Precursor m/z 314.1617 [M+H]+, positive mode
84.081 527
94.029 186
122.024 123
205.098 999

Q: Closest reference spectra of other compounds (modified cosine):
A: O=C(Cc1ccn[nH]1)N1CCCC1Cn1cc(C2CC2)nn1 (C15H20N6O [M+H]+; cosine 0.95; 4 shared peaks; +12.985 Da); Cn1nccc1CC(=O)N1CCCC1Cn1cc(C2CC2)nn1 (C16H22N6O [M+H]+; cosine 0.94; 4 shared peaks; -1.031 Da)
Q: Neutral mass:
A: 313.1539
Q: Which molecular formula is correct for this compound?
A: C16H19N5O2
Q: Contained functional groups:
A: amide; pyridine; pyrrolidine
Q: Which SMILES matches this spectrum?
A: O=C(c1ncccc1O)N1CCCC1Cn1cc(C2CC2)nn1
Q: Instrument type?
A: Bruker timsTOF Pro 2
Q: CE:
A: 40 eV
Q: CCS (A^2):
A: 171.0
